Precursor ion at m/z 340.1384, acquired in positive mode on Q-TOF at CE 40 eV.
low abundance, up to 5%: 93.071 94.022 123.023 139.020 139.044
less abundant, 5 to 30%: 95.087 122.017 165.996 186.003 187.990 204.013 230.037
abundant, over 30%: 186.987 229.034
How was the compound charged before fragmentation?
[M+H]+
Q: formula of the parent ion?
C17H23FNO3S+
Formula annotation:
C17H22FNO3S
Can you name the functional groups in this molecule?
amide, sulfone, benzene ring, aryl fluoride
Q: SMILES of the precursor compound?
CC(C)S(=O)(=O)c1ccc(F)c(C(=O)NCC2CC=CCC2)c1
